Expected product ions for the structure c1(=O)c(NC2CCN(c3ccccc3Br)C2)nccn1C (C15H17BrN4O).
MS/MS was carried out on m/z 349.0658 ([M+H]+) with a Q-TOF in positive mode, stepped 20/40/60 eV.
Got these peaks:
>30%:
349.0665 [C15H18BrN4O+]	150.0667 [C7H8N3O+]
5-30%:
224.0046	144.0812 [C10H10N+]	183.9760 [C7H7BrN+]	117.0577 [C8H7N+]	181.9605 [C7H5BrN+]	145.0882 [C10H11N+]	130.0656 [C9H8N+]
Ion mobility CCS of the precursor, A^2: 166.3
